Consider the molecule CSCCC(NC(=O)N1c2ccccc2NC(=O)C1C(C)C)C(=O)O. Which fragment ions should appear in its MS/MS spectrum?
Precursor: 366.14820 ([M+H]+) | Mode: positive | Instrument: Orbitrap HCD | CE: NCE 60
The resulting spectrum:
30-100% | 119.06021 [C7H7N2+] 133.03950 [C7H5N2O+] 147.05516 [C8H7N2O+] 135.05513 [C7H7N2O+] 163.12286 [C10H15N2+] 108.06805 [C6H8N2+] 107.06020 [C6H7N2+] 148.06303 [C8H8N2O+]
